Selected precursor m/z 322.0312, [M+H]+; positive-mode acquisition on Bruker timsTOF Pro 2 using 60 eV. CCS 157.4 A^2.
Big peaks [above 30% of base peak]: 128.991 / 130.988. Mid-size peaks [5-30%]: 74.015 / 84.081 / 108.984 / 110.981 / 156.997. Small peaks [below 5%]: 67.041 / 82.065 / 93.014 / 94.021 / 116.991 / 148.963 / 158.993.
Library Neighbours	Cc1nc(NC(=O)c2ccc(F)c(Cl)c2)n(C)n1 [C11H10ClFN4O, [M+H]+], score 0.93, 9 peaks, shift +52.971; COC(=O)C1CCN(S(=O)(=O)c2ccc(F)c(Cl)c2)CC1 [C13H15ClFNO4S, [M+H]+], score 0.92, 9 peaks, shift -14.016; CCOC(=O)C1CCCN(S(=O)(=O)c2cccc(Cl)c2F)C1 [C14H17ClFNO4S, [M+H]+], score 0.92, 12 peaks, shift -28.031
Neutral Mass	321.0238
Formula	C12H13ClFNO4S
Precursor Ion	C12H14ClFNO4S+
Smiles	CC1CCC(C(=O)O)N1S(=O)(=O)c1cc(F)ccc1Cl
